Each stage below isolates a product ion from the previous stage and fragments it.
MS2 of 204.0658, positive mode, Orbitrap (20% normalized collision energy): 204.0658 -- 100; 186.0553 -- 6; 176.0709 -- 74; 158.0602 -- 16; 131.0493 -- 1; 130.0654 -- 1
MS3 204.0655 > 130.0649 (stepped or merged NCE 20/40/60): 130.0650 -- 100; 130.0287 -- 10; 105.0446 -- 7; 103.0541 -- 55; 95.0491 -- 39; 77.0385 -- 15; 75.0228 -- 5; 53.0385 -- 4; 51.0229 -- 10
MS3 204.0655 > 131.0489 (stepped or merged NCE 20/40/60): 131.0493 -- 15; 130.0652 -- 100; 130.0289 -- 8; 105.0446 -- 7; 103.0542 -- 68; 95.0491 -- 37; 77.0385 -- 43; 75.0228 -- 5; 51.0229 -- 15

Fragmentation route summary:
C11H10NO3+ -(C2H2O3)-> C9H8N+
Anyone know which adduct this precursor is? [M+H]+. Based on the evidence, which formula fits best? C11H9NO3. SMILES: c1ccc2c(C)c(C(=O)O)[nH]c(=O)c2c1.
